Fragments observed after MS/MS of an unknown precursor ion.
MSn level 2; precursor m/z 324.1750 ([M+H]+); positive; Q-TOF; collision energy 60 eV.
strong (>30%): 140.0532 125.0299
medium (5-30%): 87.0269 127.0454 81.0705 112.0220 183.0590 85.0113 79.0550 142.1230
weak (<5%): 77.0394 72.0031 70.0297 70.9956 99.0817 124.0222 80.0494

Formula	C16H25N3O2S
Smiles	C(CNC(=O)N1CCOC2(CCCC2)C1)c1ncc(CC)s1
